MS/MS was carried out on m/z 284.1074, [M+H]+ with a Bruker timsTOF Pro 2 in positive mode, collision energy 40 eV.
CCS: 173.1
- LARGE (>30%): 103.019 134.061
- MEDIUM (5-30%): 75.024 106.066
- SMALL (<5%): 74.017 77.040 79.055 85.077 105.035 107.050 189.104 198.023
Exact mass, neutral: 283.0991
Q: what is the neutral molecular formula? C12H17N3O3S
Formula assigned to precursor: C12H18N3O3S+
Peak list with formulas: 134.061 C8H8NO+, 106.066 C7H8N+, 105.035 C7H5O+, 103.019 C7H3O+, 79.055 C6H7+, 75.024 C6H3+
Can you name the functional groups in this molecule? amide; primary amine; sulfonamide; benzene ring; pyrrolidine
In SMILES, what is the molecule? N(C)C(=O)c1ccc(S(=O)(=O)N2CCC(N)C2)cc1
Library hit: 4-[(3-aminopyrrolidin-1-yl)sulfonyl]-N-methylbenzamide
